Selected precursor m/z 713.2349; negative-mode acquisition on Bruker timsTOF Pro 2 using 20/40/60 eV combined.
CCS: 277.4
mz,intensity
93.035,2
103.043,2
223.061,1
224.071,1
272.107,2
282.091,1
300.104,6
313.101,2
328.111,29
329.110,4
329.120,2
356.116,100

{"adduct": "[2M-H]-", "formula": "C20H15N5O2", "smiles": "O=C(Nc1cccc(-c2nnn[nH]2)c1)c1cccc(Oc2ccccc2)c1"}
